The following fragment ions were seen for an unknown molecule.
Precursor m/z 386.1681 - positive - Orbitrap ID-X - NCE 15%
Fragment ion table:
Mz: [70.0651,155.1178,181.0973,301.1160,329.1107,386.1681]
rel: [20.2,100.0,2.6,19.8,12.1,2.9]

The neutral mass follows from [M+H]+ as 386.1681 - 1.0073 = 385.1608 Da.
Formula: C18H22F3N3O3, -1.3 ppm, RDBE 8 (one of 46 candidates at 5 ppm).
So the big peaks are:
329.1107 C15H16F3N2O3+, loss of C3H7N
301.1160 C14H16F3N2O2+, loss of C4H7NO
155.1178 C8H15N2O+, loss of C10H8F3NO2
70.0651 C4H8N+, loss of C14H15F3N2O3; pyrrolinium (proline/pyrrolidine immonium)
For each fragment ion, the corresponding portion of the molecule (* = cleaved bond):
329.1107 *C(=O)C1CCCN1C(=O)NCCc1ccc(OC(F)(F)F)cc1
301.1160 *C1CCCN1C(=O)NCCc1ccc(OC(F)(F)F)cc1
155.1178 *N1CCCC1C(=O)NC1CC1
70.0651 *C1CCCN1*
Match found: C18H22F3N3O3 / O=C(NC1CC1)C1CCCN1C(=O)NCCc1ccc(OC(F)(F)F)cc1
Be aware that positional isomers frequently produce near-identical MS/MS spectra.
